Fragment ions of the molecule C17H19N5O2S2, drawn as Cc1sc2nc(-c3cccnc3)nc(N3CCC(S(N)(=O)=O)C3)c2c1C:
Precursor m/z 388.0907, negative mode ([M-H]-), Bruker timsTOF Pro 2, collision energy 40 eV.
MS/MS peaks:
above 30% of base peak	79.981 [H2NO2S-]
5-30%	61.971 [NOS-] 255.070 [C13H11N4S-]
below 5%	63.962 [O2S-] 120.013 [C3H6NO2S-] 324.130
